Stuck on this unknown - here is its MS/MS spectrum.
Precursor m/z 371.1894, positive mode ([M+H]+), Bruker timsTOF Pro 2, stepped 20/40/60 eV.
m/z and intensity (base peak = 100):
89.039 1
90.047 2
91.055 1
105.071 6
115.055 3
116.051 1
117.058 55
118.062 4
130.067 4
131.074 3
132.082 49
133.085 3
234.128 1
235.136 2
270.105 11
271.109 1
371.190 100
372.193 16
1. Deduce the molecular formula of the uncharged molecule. C22H27ClN2O
2. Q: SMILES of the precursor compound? Clc1ccccc1C1CC(Nc2cccc(CN3CCC(O)CC3)c2)C1
